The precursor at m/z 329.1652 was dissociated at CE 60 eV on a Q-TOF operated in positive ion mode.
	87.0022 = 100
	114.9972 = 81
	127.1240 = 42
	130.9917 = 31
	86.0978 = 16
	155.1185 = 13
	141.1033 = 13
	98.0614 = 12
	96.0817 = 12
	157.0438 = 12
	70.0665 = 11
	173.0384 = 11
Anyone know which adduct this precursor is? [M+H]+
Formula: C14H24N4O3S
Inferred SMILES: CC1C(C)N(S(=O)(=O)c2cn(C(C)C)cn2)C(C)C(=O)N1C
